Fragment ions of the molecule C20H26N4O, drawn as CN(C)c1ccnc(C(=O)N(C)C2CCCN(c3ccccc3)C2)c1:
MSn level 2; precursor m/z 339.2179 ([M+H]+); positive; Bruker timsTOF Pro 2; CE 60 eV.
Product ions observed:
#Ion m/z,Relative intensity,annotation
77.0387,614,C6H5+
104.0498,1000,C7H6N+
106.0656,183,C7H8N+
118.0655,415,C8H8N+
130.0656,471,C9H8N+
132.0811,753,C9H10N+
158.0969,536,C11H12N+
160.1127,631,C11H14N+
CCS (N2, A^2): 184.8
